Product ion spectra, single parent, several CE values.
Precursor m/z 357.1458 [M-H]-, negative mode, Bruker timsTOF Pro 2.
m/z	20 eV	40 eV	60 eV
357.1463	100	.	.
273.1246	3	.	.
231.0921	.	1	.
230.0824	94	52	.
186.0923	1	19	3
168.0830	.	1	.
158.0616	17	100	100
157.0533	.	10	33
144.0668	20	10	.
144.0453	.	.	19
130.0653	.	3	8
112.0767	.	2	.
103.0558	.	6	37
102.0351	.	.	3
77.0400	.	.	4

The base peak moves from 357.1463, C19H21N2O5-, at the lowest energy to 158.0616, C10H8NO-, at the highest.
Fragment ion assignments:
186.0923 C12H12NO-; 158.0616 C10H8NO-; 157.0533 C10H7NO-; 144.0668 C6H10NO3-; 144.0453 C9H6NO-
Which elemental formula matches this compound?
C19H22N2O5
Compound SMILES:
O=C(O)CC1CN(C(=O)CCCc2ncc(-c3ccccc3)o2)CCO1
